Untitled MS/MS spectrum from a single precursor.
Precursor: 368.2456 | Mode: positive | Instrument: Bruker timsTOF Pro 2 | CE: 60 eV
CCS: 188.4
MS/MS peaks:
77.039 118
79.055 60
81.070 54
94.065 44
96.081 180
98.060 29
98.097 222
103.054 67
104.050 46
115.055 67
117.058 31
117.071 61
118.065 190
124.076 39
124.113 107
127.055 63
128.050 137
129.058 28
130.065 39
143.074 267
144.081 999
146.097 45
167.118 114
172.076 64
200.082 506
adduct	[M+H]+
formula	C21H29N5O
smiles	Cc1c(CC(=O)N2CCCC(N3CCCC3)CC2)nnn1-c1ccccc1
name	2-(5-methyl-1-phenyl-1H-1,2,3-triazol-4-yl)-1-[4-(pyrrolidin-1-yl)azepan-1-yl]ethan-1-one
